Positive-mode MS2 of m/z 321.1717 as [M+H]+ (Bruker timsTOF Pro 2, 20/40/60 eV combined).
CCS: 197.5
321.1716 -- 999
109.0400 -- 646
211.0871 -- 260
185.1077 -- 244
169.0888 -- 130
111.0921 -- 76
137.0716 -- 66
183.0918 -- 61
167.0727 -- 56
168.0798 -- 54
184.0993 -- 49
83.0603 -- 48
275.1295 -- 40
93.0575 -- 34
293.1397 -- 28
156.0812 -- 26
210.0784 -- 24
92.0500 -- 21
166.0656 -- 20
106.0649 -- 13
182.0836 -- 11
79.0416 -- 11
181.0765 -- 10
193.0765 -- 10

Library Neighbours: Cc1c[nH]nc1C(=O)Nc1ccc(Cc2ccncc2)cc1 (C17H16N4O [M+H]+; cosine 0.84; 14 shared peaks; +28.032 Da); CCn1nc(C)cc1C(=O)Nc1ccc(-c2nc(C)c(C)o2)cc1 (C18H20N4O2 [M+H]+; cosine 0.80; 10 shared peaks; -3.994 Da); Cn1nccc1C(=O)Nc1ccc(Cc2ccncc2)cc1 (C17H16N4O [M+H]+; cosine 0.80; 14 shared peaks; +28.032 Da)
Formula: C19H20N4O
Precursor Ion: C19H21N4O+
Fragments: 211.0871 C13H11N2O+; 185.1077 C12H13N2+; 169.0888 C12H11N+; 111.0921 C6H11N2+; 109.0400 C5H5N2O+
Smiles: CCn1nc(C)cc1C(=O)Nc1ccc(Cc2ccncc2)cc1
Name: 1-ethyl-3-methyl-N-{4-[(pyridin-4-yl)methyl]phenyl}-1H-pyrazole-5-carboxamide
